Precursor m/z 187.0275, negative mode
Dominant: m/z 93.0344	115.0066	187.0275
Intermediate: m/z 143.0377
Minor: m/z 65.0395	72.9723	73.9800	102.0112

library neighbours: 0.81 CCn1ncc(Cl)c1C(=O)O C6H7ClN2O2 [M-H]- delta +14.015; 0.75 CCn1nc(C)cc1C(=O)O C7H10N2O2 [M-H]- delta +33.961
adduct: [M-H]-
neutral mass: 188.0353
candidate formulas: C5H5FN4O3 (+1.1 ppm), C6H9N2O3P (-1.6 ppm), C7H9ClN2O2 (-2.5 ppm)
formula: C7H9ClN2O2
neutral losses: CO2 (carbon dioxide) to 143.0377
groups: carboxylic acid; pyrazole; aryl chloride
smiles: Cc1nn(C(C)C(=O)O)cc1Cl
instrument: Orbitrap ID-X, MSn scans merged into one pseudo-MS2
collision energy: NCE 20/30/40/60 merged
